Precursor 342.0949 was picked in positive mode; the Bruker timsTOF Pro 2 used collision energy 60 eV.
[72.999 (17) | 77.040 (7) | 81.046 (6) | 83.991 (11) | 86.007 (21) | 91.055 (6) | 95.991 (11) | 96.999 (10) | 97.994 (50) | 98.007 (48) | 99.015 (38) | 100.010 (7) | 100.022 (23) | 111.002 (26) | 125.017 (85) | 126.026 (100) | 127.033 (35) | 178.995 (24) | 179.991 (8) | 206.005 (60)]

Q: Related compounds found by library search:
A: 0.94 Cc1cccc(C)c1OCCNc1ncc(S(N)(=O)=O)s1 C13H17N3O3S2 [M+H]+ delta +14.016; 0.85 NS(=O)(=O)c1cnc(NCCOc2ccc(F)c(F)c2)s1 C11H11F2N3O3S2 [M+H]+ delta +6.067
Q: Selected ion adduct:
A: [M+H]+
Q: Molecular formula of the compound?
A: C14H19N3O3S2
Q: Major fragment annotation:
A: 206.005 C5H8N3O2S2+, 126.026 C5H6N2S+, 125.017 C5H5N2S+, 98.007 C4H4NS+, 97.994 C3H2N2S+
Q: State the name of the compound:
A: 2-({2-[2-(propan-2-yl)phenoxy]ethyl}amino)-1,3-thiazole-5-sulfonamide
Q: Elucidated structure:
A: n1cc(S(N)(=O)=O)sc1NCCOc1ccccc1C(C)C
